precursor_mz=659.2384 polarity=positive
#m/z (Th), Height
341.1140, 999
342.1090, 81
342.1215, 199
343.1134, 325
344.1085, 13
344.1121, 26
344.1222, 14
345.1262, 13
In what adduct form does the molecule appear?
[2M+Na]+
How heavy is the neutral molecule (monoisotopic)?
318.1247
Molecular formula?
C16H19ClN4O
Assigned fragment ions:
341.1140 C16H19ClN4NaO+
Ring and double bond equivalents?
9
Instrument:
Bruker timsTOF Pro 2
Collision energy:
20 eV
Collision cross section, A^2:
258.5
